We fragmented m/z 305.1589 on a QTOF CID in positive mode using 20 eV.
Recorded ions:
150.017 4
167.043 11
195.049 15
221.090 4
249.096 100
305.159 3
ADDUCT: [M+H]+
FORMULA: C13H19F3N4O
GROUPS: amide; trifluoromethyl
SMILES: CC(C)(C)n1cc(C(=O)N(CC(F)(F)F)C2CCC2)nn1
